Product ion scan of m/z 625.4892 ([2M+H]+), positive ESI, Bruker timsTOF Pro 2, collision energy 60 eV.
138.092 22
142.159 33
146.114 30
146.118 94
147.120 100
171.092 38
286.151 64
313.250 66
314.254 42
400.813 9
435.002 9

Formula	C17H32N2O3
Precursor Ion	C34H65N4O6+
Smiles	CCC1(CNC(=O)NCC2(CO)CCOCC2)CCCCC1
